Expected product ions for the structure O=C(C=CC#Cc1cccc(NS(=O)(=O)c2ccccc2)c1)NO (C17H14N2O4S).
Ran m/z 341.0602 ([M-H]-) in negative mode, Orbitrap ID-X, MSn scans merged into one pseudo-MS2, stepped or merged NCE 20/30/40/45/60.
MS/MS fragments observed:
# medium
63.962 [O2S-], 93.034, 141.001 [C6H5O2S-], 182.048, 183.056 [C11H7N2O-], 323.048 [C17H11N2O3S-]
# large
280.043 [C16H10NO2S-], 341.058 [C17H13N2O4S-]
